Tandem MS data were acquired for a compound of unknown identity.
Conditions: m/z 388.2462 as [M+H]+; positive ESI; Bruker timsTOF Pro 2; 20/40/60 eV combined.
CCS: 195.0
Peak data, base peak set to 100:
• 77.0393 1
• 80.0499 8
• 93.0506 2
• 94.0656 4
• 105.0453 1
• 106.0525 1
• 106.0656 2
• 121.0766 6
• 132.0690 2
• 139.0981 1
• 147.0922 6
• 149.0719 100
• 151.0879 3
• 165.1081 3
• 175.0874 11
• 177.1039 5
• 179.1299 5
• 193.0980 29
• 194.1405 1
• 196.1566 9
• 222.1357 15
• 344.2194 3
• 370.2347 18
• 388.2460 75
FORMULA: C19H29N7O2
SMILES: CC1Cc2c(nn(C)c2C(=O)N2CCC(c3nc(N(C)C)n[nH]3)CC2)C(C)O1
